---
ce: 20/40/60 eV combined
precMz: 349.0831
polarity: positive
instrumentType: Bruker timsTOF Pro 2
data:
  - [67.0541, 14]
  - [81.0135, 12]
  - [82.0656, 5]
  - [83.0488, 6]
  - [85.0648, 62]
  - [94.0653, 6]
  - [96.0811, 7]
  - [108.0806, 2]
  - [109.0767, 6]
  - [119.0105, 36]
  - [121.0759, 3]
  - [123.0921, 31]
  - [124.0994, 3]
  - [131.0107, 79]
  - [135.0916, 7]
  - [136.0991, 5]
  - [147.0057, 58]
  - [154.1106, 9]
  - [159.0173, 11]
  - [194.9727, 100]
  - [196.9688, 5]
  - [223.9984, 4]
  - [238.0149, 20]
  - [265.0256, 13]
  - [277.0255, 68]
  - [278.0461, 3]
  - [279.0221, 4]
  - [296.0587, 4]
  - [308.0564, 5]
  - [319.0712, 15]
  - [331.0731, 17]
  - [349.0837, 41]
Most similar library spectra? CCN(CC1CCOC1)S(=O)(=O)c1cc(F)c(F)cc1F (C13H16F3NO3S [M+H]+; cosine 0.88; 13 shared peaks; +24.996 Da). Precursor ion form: [M+H]+. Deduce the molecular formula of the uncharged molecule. C14H15F3N2O3S. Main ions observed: 277.0255 C10H8F3N2O2S+, 194.9727 C6H2F3O2S+, 131.0107 C6H2F3+. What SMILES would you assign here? N(CCC#N)(CC1CCOC1)S(=O)(=O)c1cc(F)c(F)cc1F.
